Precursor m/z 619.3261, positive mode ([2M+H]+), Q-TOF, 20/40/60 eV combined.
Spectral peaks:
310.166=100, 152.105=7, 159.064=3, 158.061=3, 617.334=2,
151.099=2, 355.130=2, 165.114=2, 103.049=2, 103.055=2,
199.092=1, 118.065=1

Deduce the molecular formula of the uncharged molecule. C17H19N5O. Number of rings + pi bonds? 11. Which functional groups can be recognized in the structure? tertiary amine, benzene ring. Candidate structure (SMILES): CCc1nnc2n1CCN(Cc1ncc(-c3ccccc3)o1)C2. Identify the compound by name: 2-({3-ethyl-5H,6H,7H,8H-[1,2,4]triazolo[4,3-a]pyrazin-7-yl}methyl)-5-phenyl-1,3-oxazole.
